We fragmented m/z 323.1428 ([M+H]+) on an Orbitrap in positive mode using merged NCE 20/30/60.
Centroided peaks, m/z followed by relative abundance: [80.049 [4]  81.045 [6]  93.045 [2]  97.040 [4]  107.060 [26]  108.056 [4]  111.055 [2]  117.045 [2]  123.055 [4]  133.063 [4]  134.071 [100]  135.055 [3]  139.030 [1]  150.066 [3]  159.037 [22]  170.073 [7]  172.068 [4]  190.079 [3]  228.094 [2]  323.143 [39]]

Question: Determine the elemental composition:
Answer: C14H16F2N6O
Question: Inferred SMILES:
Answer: c1cncc(N2CC(N(C)C(=O)c3cn(C)nc3C(F)F)C2)n1
